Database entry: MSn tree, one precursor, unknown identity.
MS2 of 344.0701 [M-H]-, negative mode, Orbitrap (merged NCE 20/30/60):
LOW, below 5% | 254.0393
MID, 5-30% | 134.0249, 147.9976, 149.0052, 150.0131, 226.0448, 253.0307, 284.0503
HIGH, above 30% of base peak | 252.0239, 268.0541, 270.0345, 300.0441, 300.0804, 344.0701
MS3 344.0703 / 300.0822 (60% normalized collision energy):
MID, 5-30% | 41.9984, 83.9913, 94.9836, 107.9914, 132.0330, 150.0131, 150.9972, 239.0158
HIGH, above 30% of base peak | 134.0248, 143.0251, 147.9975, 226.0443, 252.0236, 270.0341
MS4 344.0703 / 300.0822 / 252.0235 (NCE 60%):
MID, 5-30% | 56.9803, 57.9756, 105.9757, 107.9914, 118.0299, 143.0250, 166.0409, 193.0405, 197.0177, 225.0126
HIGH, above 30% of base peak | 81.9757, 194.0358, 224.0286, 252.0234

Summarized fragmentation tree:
C16H14N3O4S-, minus CO2 gives C15H14N3O2S-, minus C2H8O gives C13H6N3OS-
Empirical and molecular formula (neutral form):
C16H15N3O4S
Assigned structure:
n1cnc2c(C(=O)O)csc2c1NCc1ccc(OC)cc1OC
